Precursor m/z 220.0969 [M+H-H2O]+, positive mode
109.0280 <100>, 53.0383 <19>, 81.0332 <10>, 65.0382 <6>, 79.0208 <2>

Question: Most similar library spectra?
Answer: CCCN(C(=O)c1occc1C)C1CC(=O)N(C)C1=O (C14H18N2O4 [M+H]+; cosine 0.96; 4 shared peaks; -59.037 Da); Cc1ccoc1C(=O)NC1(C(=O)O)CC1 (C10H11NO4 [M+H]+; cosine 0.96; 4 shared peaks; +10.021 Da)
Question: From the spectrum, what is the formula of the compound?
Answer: C12H15NO4
Question: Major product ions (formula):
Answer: 109.0280 C6H5O2+, 81.0332 C5H5O+, 53.0383 C4H5+
Question: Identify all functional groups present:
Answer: carboxylic acid; amide; furan
Question: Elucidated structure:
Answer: Cc1ccoc1C(=O)NC1CCC(C(=O)O)C1
Question: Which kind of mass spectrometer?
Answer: Orbitrap ID-X
Question: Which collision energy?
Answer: 60% (normalized)
